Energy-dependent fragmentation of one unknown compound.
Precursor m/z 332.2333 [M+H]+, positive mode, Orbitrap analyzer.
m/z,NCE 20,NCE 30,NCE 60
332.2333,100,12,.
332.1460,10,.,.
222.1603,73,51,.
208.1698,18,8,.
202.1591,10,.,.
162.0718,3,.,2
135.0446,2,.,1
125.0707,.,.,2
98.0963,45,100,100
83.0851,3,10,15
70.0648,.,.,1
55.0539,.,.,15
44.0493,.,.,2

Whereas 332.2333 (C19H30N3O2+) is the most intense fragment under gentle conditions, 98.0963 (C6H12N+) prevails under harsh ones.
Q: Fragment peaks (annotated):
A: 222.1603 C12H20N3O+, 208.1698 C13H22NO+, 98.0963 C6H12N+, 83.0851 C6H11+, 55.0539 C4H7+
Q: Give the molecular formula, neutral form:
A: C19H29N3O2
Q: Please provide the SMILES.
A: Cc1ncn(CC2CCN(C(=O)CC3CCCC3)CC2)c(=O)c1C
Q: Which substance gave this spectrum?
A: 3-{[1-(2-cyclopentylacetyl)piperidin-4-yl]methyl}-5,6-dimethyl-3,4-dihydropyrimidin-4-one
